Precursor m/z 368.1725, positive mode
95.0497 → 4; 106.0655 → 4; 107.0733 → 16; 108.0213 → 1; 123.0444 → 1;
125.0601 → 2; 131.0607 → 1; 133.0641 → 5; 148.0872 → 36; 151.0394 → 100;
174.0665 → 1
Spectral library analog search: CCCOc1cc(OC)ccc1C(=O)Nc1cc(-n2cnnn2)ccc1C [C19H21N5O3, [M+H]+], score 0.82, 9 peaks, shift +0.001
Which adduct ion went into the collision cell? [M+H]+
Give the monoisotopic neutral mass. 367.1644
Candidate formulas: C12H27ClN7O2P (0.0 ppm), C19H21N5O3 (+2.1 ppm), C17H26N3O4P (-2.4 ppm), C9H22ClF4N9 (+8.0 ppm); 56 CHNOPSFCl formulas within 10 ppm
Proposed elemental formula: C19H21N5O3
rdbe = 12
Substructure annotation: amide, methoxy, benzene ring
Any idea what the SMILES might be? COc1ccc(C(=O)Nc2cc(-n3cnnn3)ccc2C)c(OC(C)C)c1
Instrument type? Bruker timsTOF Pro 2
Collision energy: 40 eV
Collision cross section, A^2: 194.8
